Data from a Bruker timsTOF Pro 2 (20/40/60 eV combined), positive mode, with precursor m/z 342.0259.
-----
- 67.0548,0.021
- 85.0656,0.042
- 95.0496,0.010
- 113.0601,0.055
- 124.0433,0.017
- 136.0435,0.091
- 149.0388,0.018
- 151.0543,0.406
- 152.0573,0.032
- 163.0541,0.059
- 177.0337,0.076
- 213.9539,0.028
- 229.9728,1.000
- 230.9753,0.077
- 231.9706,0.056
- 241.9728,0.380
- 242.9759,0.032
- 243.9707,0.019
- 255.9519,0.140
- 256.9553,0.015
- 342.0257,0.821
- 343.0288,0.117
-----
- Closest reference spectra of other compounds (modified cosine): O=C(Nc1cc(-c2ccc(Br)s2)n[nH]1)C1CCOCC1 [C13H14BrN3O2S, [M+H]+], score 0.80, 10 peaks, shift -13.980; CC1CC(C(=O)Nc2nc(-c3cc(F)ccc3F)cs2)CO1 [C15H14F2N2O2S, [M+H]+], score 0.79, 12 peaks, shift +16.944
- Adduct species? [M+H]+
- Formula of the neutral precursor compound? C13H13BrFN3O2
- If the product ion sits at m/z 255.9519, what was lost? C5H10O
- Ring/double-bond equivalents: 8
- Annotated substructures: amide, benzene ring, imidazole, aryl fluoride, aryl bromide
- Structure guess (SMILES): O=C(Nc1nc2cc(Br)c(F)cc2[nH]1)C1CCCOC1
